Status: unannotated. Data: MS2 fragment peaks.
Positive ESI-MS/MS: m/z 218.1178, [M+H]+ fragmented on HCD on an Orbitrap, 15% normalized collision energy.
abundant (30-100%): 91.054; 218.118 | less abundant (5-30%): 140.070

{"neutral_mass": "217.1103", "precursor_ion": "C13H16NO2+", "neutral_losses": "C6H6 (benzene) to 140.070", "formula": "C13H15NO2", "groups": "lactam; ketone; benzene ring", "smiles": "CC(=O)C1CCC(=O)N1Cc1ccccc1"}
